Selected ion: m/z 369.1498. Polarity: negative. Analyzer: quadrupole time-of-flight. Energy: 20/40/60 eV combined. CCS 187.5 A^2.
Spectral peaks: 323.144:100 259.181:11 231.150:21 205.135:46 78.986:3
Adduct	[M+HCOO]-
Neutral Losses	CH2O2 (formic acid from the adduct) to 323.144
Formula	C16H24N2O3S
Smiles	Cc1cc(C)cc(C(C)NC(=O)CN2CCS(=O)(=O)CC2)c1
